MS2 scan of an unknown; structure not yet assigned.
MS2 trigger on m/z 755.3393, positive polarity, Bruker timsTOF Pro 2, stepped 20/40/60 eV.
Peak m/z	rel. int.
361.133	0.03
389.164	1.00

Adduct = [2M+Na]+
Neutral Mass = 366.1744
Precursor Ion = C44H46F2N4NaO4+
Formula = C22H23FN2O2
Rdbe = 12
Groups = amide, lactam, benzene ring, aryl fluoride
Smiles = O=C(NC1(c2ccc(F)cc2)CCC1)c1cccc(CN2CCCC2=O)c1
